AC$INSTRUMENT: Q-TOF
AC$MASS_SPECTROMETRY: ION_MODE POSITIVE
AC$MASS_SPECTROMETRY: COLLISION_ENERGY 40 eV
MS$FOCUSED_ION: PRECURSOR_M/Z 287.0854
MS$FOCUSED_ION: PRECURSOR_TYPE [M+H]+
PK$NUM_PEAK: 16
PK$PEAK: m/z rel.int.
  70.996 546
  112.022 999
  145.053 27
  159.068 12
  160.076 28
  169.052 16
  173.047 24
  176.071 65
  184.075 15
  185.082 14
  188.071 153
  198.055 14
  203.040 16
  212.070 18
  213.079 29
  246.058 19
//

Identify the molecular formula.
C15H14N2O2S
Substructures:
methoxy, benzene ring, pyridine, thiazole
Structure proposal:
COc1ccc2c(OCc3csc(C)n3)ccnc2c1
